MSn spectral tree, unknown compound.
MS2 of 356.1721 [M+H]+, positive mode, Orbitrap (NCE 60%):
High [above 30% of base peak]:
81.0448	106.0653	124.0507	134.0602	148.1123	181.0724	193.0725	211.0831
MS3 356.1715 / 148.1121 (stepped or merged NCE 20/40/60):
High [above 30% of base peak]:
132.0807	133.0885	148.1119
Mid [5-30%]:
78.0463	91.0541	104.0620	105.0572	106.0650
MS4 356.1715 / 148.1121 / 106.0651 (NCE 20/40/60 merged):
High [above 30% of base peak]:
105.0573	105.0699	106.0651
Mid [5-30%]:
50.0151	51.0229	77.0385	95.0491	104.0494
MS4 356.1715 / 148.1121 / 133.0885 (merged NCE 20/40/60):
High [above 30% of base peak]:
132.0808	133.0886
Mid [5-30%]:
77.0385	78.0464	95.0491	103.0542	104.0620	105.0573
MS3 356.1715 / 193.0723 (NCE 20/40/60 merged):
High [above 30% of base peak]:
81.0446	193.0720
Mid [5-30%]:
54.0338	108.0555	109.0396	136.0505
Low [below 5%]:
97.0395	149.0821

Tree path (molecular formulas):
C18H22N5O3+, minus C8H8N4O3 gives C10H14N+, minus C3H6 gives C7H8N+
C18H22N5O3+, minus C8H8N4O3 gives C10H14N+, minus CH3 gives C9H11N+
C18H22N5O3+, minus C10H13NO gives C8H9N4O2+
{"formula": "C18H21N5O3", "smiles": "CC(C)c1ccc(NC(=O)Cn2cnc3c2c(=O)n(C)c(=O)n3C)cc1", "name": "7H-Purine-7-acetamide, 1,2,3,6-tetrahydro-1,3-dimethyl-N-[4-(1-methylethyl)phenyl]-2,6-dioxo-"}
